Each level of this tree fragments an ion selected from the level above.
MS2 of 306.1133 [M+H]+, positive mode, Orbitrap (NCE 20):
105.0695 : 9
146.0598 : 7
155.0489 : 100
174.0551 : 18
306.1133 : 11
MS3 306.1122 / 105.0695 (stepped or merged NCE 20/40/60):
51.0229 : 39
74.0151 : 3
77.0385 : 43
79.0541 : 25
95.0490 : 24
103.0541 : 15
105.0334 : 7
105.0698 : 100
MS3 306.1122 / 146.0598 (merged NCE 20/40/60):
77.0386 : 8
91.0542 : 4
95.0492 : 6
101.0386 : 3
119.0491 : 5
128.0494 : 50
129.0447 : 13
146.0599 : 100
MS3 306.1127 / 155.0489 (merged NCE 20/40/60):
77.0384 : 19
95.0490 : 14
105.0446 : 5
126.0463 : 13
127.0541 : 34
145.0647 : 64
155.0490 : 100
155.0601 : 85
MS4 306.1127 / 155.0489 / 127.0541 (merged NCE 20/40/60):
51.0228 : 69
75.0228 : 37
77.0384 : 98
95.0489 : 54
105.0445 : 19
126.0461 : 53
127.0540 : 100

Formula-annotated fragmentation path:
C19H16NO3+, minus C8H9NO2 gives C11H7O+, minus CO gives C10H7+
Formula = C19H15NO3
Smiles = CC(=O)Nc1ccc(OC(=O)c2cccc3ccccc23)cc1
